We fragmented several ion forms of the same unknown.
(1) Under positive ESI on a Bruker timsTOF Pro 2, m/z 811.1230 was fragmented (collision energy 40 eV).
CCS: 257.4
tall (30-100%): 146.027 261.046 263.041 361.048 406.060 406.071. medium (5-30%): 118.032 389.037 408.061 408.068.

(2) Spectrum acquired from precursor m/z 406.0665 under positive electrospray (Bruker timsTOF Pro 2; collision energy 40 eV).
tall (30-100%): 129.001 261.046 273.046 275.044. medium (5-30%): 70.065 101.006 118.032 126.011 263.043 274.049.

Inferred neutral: 405.0579 from 811.1230 as [2M+H]+, 405.0592 from 406.0665 as [M+H]+
Question: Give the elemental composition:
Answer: C15H20ClN3O4S2
Question: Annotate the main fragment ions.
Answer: from the [M+H]+ precursor, 273.046 C11H14ClN2O2S+, 261.046 C10H14ClN2O2S+, 129.001 C5H5O2S+, 101.006 C4H5OS+, 70.065 C4H8N+
Question: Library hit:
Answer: 3-[(carbamoylmethyl)sulfanyl]-N-[4-chloro-3-(pyrrolidine-1-sulfonyl)phenyl]propanamide
Question: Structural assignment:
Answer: O=S(=O)(c1cc(NC(=O)CCSCC(N)=O)ccc1Cl)N1CCCC1
